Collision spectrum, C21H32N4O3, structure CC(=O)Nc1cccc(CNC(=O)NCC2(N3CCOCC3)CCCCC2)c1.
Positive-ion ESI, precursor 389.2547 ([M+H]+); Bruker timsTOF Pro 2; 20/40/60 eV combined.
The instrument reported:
major: 112.1125, 148.0762, 302.1869, 389.2556
moderate: 88.0757, 95.0859, 106.0655, 165.1026, 191.0821, 208.1085
minor: 67.0544, 93.0704, 199.1808
